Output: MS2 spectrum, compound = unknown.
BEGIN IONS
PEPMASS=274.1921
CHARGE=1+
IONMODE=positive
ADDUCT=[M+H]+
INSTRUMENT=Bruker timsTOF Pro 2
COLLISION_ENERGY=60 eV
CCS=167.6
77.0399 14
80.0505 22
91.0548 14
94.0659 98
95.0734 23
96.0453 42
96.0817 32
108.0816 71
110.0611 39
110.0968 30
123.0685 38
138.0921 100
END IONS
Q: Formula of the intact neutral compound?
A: C16H23N3O
Q: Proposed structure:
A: Cc1nc(C(C)C)oc1CN1CCCC1c1ccc[nH]1
Q: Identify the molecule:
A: 4-methyl-2-(propan-2-yl)-5-{[2-(1H-pyrrol-2-yl)pyrrolidin-1-yl]methyl}-1,3-oxazole
